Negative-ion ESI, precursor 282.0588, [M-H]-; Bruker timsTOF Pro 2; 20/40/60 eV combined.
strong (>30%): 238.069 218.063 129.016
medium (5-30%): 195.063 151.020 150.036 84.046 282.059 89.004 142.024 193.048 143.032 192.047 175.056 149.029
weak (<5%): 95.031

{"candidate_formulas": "C13H11F2NO4 (+1.6 ppm), C10H16Cl2FN3O (+2.2 ppm), C11H11ClFN5O (+8.7 ppm); 34 CHNOPSFCl formulas within 10 ppm", "formula": "C13H11F2NO4", "groups": "carboxylic acid, amide, benzene ring, aryl fluoride", "smiles": "O=C(NC1COc2cc(F)cc(F)c21)C1(C(=O)O)CC1"}
